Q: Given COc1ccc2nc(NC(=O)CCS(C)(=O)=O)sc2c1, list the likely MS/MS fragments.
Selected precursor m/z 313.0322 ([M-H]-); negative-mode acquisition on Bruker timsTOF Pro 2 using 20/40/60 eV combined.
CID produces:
(78.9852 0.439) "CH3O2S-" | (162.9970 0.362) "C7H3N2OS-" | (164.0045 0.281) | (179.0279 0.192) "C8H7N2OS-" | (218.0151 0.582) "C10H6N2O2S-" | (233.0386 0.897) "C11H9N2O2S-" | (298.0086 0.248) "C11H10N2O4S2-" | (313.0319 1.000) "C12H13N2O4S2-"
